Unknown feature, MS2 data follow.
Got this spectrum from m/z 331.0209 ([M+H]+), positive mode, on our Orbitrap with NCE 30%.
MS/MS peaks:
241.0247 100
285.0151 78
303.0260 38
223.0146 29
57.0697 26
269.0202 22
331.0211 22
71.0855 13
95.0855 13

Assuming [M+H]+, what neutral mass results? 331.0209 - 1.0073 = 330.0136 Da.
61 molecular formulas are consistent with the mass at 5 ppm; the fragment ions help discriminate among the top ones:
C7H11F4O8P +2.6 ppm, 69%
C13H12FO5PS +2.8 ppm, 69%
C14H6N2O8 +3.7 ppm, 84%
On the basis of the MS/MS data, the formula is C14H6N2O8 (+3.7 ppm; 13 rings and double bonds).
The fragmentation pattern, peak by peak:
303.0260 C13H7N2O7+, loss of carbon monoxide (CO)
285.0151 C13H5N2O6+, loss of formic acid (or H2O + CO) (CH2O2)
269.0202 C13H5N2O5+, loss of CH2O3
241.0247 C12H5N2O4+, loss of C2H2O4
223.0146 C12H3N2O3+, loss of C2H4O5
Answer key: pyrroloquinoline quinone (C14H6N2O8); SMILES O=C(O)c1cc(C(=O)O)c2c(n1)C(=O)C(=O)c1cc(C(=O)O)[nH]c1-2
Chemotaxonomic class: Organoheterocyclic compounds > Quinolines and derivatives > Pyrroloquinolines
